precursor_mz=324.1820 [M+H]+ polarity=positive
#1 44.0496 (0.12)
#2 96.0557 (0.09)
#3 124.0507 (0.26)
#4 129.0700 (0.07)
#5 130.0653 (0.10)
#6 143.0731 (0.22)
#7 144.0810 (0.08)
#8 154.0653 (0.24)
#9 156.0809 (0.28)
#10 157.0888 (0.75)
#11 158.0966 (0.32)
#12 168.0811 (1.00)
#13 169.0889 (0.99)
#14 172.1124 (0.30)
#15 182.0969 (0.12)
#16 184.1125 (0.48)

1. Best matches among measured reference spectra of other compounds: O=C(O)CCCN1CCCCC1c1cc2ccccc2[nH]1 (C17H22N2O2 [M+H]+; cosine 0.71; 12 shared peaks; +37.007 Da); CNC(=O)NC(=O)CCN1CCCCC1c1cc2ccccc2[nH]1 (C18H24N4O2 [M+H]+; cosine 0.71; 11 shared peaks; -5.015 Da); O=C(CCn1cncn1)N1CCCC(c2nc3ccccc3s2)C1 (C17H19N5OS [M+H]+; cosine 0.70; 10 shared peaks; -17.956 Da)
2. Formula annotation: C18H21N5O
3. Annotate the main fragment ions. 169.0889 C12H11N+; 168.0811 C12H10N+; 157.0888 C11H11N+
4. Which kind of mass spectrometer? Orbitrap ID-X
5. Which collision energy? NCE 60%
